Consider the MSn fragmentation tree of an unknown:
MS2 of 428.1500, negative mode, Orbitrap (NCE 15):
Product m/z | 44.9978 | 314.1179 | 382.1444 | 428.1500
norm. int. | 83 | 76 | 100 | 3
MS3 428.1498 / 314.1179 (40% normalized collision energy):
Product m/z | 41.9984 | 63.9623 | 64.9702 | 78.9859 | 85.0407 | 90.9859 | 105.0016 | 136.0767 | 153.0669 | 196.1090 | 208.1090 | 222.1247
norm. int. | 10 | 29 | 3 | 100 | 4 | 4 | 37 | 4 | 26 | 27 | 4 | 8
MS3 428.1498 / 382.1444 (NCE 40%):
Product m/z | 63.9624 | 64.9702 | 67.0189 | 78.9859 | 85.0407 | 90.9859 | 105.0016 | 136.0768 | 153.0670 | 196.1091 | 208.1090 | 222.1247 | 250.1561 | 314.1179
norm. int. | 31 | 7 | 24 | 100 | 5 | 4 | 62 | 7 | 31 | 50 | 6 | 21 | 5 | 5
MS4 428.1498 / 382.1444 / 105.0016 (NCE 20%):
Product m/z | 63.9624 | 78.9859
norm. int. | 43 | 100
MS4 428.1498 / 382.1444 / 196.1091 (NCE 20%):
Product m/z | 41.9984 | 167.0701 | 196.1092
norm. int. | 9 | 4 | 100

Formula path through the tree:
C18H26N3O7S-, minus C5H6O3 gives C13H20N3O4S-
C18H26N3O7S-, minus CH2O2 gives C17H24N3O5S-, minus C14H19N3O3 gives C3H5O2S-
C18H26N3O7S-, minus CH2O2 gives C17H24N3O5S-, minus C8H10O3S gives C9H14N3O2-
Anyone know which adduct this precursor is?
[M+HCOO]-
Assigned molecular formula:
C17H25N3O5S
Deduced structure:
O=C(NCCN1CCS(=O)(=O)CC1)C1CCCCN1C(=O)c1ccco1
